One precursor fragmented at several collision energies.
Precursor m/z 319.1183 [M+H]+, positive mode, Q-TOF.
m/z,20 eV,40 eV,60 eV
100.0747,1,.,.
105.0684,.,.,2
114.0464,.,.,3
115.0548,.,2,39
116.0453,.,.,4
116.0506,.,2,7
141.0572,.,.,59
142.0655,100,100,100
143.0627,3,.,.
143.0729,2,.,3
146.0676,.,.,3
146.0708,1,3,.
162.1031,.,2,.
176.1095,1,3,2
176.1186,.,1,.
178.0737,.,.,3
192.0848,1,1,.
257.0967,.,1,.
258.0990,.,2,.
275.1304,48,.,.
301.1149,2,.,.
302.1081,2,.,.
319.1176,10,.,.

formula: C18H14N4O2
smiles: c12cc(NCc3cccc4cccnc34)ccc1[nH]nc2C(=O)O
